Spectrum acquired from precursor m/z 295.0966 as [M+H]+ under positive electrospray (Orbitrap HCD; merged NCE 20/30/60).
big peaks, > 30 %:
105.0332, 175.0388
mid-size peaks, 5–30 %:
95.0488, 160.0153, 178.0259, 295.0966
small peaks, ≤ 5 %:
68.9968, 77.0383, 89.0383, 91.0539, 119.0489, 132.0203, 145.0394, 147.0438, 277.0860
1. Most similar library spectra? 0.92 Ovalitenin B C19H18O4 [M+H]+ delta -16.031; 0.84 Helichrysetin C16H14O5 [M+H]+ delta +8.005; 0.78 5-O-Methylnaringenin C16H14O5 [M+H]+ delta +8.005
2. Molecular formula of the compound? C18H14O4
3. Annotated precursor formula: C18H15O4+
4. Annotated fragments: 175.0388 C10H7O3+, 160.0153 C9H4O3+, 105.0332 C7H5O+, 91.0539 C7H7+
5. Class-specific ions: 105.0332 = benzoyl
6. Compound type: Phenylpropanoids and polyketides / Linear 1,3-diarylpropanoids
7. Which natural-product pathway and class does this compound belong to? Shikimates and Phenylpropanoids; Flavonoids
8. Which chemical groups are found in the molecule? ketone, methoxy, benzene ring, furan
9. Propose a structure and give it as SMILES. COc1c(C(=O)CC(=O)c2ccccc2)ccc2occc12
10. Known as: Pongamol
